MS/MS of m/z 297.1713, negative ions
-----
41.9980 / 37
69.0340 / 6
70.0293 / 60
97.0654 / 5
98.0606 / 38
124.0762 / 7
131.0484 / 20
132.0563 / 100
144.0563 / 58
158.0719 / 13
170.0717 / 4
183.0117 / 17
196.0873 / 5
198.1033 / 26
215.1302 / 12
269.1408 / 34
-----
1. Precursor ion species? [M-H]-
2. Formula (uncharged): C17H22N4O
3. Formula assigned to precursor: C17H21N4O-
4. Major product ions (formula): 269.1408 C15H17N4O-, 198.1033 C12H12N3-, 144.0563 C8H6N3-, 132.0563 C7H6N3-, 131.0484 C7H5N3-, 98.0606 C5H8NO-, 70.0293 C3H4NO-, 41.9980 CNO-
5. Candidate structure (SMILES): O=C(NC1CCN(c2nc3ccccc3[nH]2)CC1)C1CCC1
6. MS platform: Orbitrap ID-X
7. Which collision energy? NCE 60%
